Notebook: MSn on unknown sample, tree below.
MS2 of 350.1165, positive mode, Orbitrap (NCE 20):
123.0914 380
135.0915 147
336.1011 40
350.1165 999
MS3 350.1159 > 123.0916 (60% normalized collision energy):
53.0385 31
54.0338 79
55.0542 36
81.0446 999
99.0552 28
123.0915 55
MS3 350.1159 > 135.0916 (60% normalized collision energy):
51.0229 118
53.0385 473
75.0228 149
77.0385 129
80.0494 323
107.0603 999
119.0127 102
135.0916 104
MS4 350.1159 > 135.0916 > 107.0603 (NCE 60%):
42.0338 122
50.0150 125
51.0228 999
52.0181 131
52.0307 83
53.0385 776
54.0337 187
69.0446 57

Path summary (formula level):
C16H20N3O4S+ -(C9H9NO4S)-> C7H11N2+
C16H20N3O4S+ -(C8H9NO4S)-> C8H11N2+ -(C2H4)-> C6H7N2+
Question: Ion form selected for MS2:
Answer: [M+H]+
Question: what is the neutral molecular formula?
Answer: C16H19N3O4S
Question: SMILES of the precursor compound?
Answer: COC(=O)c1ccc(S(=O)(=O)NCc2cnn3c2CCCC3)cc1
